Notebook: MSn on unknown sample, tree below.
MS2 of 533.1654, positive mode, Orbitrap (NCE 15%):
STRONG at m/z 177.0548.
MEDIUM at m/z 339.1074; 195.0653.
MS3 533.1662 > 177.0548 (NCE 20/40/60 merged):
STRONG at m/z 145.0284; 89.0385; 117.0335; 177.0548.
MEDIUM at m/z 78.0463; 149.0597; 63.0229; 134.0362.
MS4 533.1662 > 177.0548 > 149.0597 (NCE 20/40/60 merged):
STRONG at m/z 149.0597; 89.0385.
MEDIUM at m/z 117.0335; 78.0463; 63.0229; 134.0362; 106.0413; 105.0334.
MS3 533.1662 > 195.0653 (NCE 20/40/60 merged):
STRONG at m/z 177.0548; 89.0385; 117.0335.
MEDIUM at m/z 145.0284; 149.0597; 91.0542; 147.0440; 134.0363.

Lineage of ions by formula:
C26H29O12+ -(C16H20O9)-> C10H9O3+ -(CO)-> C9H9O2+
C26H29O12+ -(C16H18O8)-> C10H11O4+
adduct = [M+H-H2O]+
formula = C26H30O13
smiles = C=CC1C(OC2OC(CO)C(O)C(OC(=O)C=Cc3ccc(O)c(OC)c3)C2O)OC=C2C(=O)OCCC21O
